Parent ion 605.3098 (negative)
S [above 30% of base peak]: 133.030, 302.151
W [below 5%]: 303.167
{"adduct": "[2M-H]-", "neutral_mass": "303.1583", "formula": "C16H21N3O3", "fragments": "302.151 C16H20N3O3-, 133.030 C8H5O2-", "smiles": "O=C(Cc1ccccc1O)N1CCC(N2CCNC2=O)CC1", "name": "1-{1-[2-(2-hydroxyphenyl)acetyl]piperidin-4-yl}imidazolidin-2-one", "instrument": "Bruker timsTOF Pro 2", "collision_energy": "40 eV", "ccs": "228.8"}
